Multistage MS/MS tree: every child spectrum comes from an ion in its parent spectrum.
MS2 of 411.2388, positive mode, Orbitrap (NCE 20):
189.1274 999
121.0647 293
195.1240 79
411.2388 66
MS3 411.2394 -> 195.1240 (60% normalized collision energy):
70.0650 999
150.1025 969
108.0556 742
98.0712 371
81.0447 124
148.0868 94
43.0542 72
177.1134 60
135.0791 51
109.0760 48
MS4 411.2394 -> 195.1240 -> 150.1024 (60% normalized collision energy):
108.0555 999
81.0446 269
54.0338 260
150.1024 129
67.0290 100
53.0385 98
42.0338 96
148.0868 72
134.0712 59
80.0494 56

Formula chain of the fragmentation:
C23H31N4O3+ -(C14H16O2)-> C9H15N4O+ -(CH3NO)-> C8H12N3+
- Which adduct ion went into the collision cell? [M+H]+
- Anyone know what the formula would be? C23H30N4O3
- 2D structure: COc1ccccc1C1(C(=O)NC2CCCN(c3ccn(C)n3)C2=O)CCCCC1
